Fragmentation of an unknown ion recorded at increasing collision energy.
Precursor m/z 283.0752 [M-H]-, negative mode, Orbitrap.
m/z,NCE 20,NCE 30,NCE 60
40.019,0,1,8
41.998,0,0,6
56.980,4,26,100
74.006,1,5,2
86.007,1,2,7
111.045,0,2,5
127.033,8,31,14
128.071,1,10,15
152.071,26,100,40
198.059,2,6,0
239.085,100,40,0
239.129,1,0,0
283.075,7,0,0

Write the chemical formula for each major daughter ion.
239.085 C11H15N2O2S-, 128.071 C6H10NO2-, 127.033 C5H7N2S-
Which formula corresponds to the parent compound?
C12H16N2O4S
2D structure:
O=C(O)c1csc(CCNC(=O)C2CCCCO2)n1
